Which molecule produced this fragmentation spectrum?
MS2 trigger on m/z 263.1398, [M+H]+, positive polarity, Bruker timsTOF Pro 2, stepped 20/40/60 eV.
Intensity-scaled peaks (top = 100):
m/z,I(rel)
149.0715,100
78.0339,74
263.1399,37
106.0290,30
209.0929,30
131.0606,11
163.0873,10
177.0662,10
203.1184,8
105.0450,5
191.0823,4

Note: [M+H]+ assumed; M = 263.1398 - 1.0073 = 262.1325 Da.
Formula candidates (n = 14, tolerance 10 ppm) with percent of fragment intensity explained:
C7H18N8OS +0.4 ppm, 38%
C14H18N2O3 +3.0 ppm, 100%
C7H15FN8O2 +8.9 ppm, 77%
Selected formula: C14H18N2O3 (error +3.0 ppm, RDBE 7).
Can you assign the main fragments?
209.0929 C10H13N2O3+, loss of C4H6
149.0715 C8H9N2O+, loss of C6H10O2
131.0606 C8H7N2+, loss of C6H12O3
106.0290 C6H4NO+, loss of C8H15NO2
78.0339 C5H4N+, loss of C9H15NO3
Which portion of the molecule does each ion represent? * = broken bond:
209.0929 *N(C(=O)c1ccccn1)C(C)C(=O)OC
149.0715 *C(C)N(*)C(=O)c1ccccn1
106.0290 *C(=O)c1ccccn1
78.0339 *c1ccccn1
Solution: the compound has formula C14H18N2O3 and SMILES C(C)(C(=O)OC)N(C(=O)c1ccccn1)C1CCC1.
